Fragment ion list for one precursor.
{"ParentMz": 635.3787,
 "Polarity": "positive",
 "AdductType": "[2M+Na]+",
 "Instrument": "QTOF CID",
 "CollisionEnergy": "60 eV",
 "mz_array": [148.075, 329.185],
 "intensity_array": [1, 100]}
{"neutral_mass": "306.1943", "precursor_ion": "C34H52N4NaO6+", "fragments": "329.185 C17H26N2NaO3+", "formula": "C17H26N2O3", "rdbe": "6", "groups": "amide", "smiles": "CC(C)(C)c1cc(C(=O)NC2CCOC23CCCCC3)no1"}
